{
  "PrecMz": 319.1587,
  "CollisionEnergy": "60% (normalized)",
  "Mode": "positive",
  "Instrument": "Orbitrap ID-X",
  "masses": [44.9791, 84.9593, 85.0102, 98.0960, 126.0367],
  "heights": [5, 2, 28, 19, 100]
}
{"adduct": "[M+H]+", "formula": "C16H22N4OS", "smiles": "Cc1nc(C)c(CN2CCC(COc3cnccn3)CC2)s1"}
